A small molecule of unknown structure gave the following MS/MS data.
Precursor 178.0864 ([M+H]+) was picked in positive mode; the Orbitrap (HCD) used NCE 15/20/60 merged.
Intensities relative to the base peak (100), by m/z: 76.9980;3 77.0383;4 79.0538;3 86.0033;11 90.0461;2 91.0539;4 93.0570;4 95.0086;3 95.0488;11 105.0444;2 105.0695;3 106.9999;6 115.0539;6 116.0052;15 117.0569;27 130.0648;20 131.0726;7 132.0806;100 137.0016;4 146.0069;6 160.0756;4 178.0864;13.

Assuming [M+H]+, subtracting the adduct gives 178.0864 - 1.0073 = 177.0791 Da for the neutral.
Which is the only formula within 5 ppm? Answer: C10H11NO2 (+0.8 ppm, RDBE 6).
Assigned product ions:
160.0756 C10H10NO+, loss of water (H2O)
132.0806 C9H10N+, loss of formic acid (or H2O + CO) (CH2O2)
131.0726 C9H9N+, loss of CH3O2
130.0648 C9H8N+, loss of CH4O2
117.0569 C8H7N+, loss of C2H5O2
115.0539 C9H7+, loss of CH5NO2
93.0570 C6H7N+, loss of C4H5O2
77.0383 C6H5+, loss of C4H7NO2; phenyl
All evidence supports C10H11NO2 with the connectivity O=C(O)C1(Nc2ccccc2)CC1.
